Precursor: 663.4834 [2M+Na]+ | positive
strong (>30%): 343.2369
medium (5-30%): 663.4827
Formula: C19H32N2O2
Precursor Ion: C38H64N4NaO4+
Instrument: Bruker timsTOF Pro 2
Collision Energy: 20 eV
Ccs: 258.8
